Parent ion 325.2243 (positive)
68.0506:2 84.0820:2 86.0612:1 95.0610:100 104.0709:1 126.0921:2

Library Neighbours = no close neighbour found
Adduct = [M+H]+
Formula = C16H28N4O3
Precursor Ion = C16H29N4O3+
Groups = amide; tertiary amine; morpholine; pyrazole
Smiles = CN(C)C(=O)COCC1CN(Cc2ccnn2C)CC(C)(C)O1
Instrument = Bruker timsTOF Pro 2
Collision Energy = 60 eV
Ccs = 177.2
